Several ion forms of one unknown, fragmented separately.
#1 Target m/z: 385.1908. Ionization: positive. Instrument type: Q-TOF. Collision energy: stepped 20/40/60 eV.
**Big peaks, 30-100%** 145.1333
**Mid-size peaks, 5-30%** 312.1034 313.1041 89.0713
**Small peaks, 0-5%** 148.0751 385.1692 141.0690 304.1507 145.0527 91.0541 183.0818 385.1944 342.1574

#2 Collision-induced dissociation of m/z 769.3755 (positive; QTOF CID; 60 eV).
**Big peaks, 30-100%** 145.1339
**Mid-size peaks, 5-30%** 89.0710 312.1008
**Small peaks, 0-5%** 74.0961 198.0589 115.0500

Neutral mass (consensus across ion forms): 384.1835 from 385.1908 as [M+H]+, 384.1841 from 769.3755 as [2M+H]+
formula	C17H28N4O4S
fragments	from the [2M+H]+ precursor, 312.1008 C13H18N3O4S+, 145.1339 C7H17N2O+, 89.0710 C3H9N2O+
smiles	CNS(=O)(=O)Cc1ccc(CNC(=O)N(C)CC(=O)NC(C)(C)C)cc1
